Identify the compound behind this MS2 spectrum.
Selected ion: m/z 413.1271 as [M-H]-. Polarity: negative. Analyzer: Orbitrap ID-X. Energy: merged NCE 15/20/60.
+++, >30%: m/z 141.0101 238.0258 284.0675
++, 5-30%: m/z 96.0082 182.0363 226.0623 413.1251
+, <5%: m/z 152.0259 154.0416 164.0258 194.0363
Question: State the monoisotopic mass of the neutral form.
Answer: 414.1346
Question: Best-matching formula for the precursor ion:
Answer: C22H22ClN2O4-
Question: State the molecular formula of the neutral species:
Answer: C22H23ClN2O4
Question: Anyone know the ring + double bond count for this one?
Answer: 12
Question: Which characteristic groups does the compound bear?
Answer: ester; amide; benzene ring; indole; aryl chloride
Question: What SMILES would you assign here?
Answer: CCOC(=O)C(Cc1c[nH]c2ccccc12)NC(=O)COc1ccc(Cl)c(C)c1
